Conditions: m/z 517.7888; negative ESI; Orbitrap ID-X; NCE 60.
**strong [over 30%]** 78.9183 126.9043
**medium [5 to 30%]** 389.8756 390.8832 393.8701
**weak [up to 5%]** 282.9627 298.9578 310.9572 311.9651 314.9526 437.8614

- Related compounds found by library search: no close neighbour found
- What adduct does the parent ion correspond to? [M-H]-
- Neutral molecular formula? C15H8Br2INO2
- Major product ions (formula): 390.8832 C15H7Br2NO2-, 126.9043 I-, 78.9183 Br-
- Structurally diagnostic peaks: 126.9043 = iodide; 78.9183 = bromide
- Structure, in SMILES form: O=C1Nc2ccc(I)cc2C1=Cc1cc(Br)c(O)c(Br)c1
